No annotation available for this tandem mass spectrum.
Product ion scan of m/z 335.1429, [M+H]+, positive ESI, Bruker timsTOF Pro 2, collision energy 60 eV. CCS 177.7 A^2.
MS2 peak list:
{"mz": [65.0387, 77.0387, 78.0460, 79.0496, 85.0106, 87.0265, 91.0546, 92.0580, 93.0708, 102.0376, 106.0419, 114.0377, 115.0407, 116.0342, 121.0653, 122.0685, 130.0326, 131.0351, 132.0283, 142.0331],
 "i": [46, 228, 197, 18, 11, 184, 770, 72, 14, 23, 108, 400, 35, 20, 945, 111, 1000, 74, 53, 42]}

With [M+H]+ as the ion type, we get M = 335.1429 - 1.0073 = 334.1356.
formula_candidates=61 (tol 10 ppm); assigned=C17H22N2O3S; error=+1.5 ppm; rdbe=8
Going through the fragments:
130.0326 C5H8NOS+, loss of C12H15NO2
121.0653 C8H9O+, loss of C9H14N2O2S
114.0377 C5H8NS+, loss of C12H15NO3
106.0419 C7H6O+, loss of C10H17N2O2S
91.0546 C7H7+, loss of C10H16N2O3S; benzyl/tropylium
78.0460 C6H6+, loss of C11H17N2O3S
77.0387 C6H5+, loss of C11H18N2O3S; phenyl
What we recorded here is 3-(4,5-dimethyl-2-oxo-2,3-dihydro-1,3-thiazol-3-yl)-N-[(3-methoxyphenyl)methyl]-N-methylpropanamide, with formula C17H22N2O3S and SMILES COc1cccc(CN(C)C(=O)CCn2c(C)c(C)sc2=O)c1.
